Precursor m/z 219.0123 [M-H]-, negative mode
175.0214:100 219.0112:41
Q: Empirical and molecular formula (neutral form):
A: C11H8O3S
Q: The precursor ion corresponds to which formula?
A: C11H7O3S-
Q: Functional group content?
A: carboxylic acid; phenol; benzene ring; thiophene
Q: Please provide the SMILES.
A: OC(=O)c1ccc(-c2ccc(O)cc2)s1
Q: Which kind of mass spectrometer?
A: Orbitrap ID-X
Q: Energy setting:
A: NCE 20
